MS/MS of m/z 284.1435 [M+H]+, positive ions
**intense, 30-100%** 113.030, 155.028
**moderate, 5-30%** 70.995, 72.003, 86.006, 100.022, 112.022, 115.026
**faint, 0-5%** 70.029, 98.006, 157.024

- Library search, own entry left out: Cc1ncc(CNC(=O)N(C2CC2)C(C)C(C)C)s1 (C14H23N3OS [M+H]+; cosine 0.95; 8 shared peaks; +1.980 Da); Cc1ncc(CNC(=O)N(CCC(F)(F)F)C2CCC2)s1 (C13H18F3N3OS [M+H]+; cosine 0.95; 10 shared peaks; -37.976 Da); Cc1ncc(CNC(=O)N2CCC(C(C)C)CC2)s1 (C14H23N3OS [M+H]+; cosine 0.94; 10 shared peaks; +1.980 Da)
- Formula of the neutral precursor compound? C13H21N3O2S
- Formula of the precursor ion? C13H22N3O2S+
- Assigned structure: CCC1(C)CN(C(=O)NCc2cnc(C)s2)CCO1
- Which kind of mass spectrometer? Bruker timsTOF Pro 2
- Collision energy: 60 eV
- Collision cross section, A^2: 171.1
